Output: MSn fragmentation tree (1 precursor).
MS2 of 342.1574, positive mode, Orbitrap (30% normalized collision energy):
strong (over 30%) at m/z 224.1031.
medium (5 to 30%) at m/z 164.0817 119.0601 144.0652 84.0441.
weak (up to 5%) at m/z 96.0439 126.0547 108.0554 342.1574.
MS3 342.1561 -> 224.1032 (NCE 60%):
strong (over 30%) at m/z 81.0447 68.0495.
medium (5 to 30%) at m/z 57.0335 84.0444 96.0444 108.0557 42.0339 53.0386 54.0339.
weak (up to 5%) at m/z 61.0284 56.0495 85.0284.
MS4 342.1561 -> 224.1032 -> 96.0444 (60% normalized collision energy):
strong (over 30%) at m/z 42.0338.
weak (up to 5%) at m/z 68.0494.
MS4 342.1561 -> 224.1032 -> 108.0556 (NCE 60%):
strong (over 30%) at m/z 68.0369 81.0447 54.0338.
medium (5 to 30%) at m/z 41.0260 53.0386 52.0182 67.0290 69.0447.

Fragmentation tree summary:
C17H20N5O3+ -(C7H6N2)-> C10H14N3O3+ -(C5H8N2O2)-> C5H6NO+
C17H20N5O3+ -(C7H6N2)-> C10H14N3O3+ -(C5H8O3)-> C5H6N3+
What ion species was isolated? [M+H]+. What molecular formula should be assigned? C17H19N5O3. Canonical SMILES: COC(=O)C(C)(Cn1cnc2ccccc21)NC(=O)Cn1cccn1.
